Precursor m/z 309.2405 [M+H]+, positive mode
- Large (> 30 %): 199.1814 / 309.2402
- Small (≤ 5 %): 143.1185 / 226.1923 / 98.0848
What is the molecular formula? C15H28N6O
Peak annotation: 199.1814 C11H23N2O+
Structure, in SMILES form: CC(C)(C)C(O)CN1CCN(Cc2nnnn2C2CC2)CC1
Any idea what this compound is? 1-{4-[(1-cyclopropyl-1H-1,2,3,4-tetrazol-5-yl)methyl]piperazin-1-yl}-3,3-dimethylbutan-2-ol
Which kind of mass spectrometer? Bruker timsTOF Pro 2
Energy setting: 20 eV
CCS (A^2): 177.0
